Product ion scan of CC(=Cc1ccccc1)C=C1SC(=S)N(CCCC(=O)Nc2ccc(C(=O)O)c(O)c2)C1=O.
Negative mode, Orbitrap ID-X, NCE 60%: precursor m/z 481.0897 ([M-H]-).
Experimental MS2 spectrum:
- Major, >30%: 57.9752 [CNS-] 176.0712 [C10H10NO2-]
- Moderate, 5-30%: 108.0451 [C6H6NO-] 141.0705 220.0608 [C11H10NO4-]
- Minor, <5%: 148.0762 [C9H10NO-] 158.0609 [C10H8NO-]
